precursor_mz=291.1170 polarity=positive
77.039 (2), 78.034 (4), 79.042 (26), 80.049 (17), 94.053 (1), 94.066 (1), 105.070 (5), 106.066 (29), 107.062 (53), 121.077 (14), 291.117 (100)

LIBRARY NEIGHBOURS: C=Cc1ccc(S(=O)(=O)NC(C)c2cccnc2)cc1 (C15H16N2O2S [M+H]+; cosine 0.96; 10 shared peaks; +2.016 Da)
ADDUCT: [M+H]+
FORMULA: C15H18N2O2S
PRECURSOR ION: C15H19N2O2S+
FRAGMENTS: 107.062 C6H7N2+, 106.066 C7H8N+, 79.042 C5H5N+
NAME: 2,5-dimethyl-N-[1-(pyridin-3-yl)ethyl]benzene-1-sulfonamide
SMILES: Cc1ccc(C)c(S(=O)(=O)NC(C)c2cccnc2)c1
INSTRUMENT: Bruker timsTOF Pro 2
COLLISION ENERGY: stepped 20/40/60 eV
CCS: 170.4
